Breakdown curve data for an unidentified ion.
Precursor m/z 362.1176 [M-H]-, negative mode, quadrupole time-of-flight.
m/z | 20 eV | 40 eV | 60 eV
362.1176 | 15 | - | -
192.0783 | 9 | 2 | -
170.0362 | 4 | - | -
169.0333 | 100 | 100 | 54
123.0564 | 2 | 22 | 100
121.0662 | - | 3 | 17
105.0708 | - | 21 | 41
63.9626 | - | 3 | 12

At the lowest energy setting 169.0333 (C8H9O2S-) is the base peak; at the highest, 123.0564 (C6H7N2O-) is.
Question: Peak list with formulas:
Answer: 169.0333 C8H9O2S-; 123.0564 C6H7N2O-; 105.0708 C8H9-; 63.9626 O2S-
Question: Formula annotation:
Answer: C17H21N3O4S
Question: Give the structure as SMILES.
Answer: Cc1ccc(NC(=O)CN(C)S(=O)(=O)c2ccc(C)c(C)c2)c(O)n1
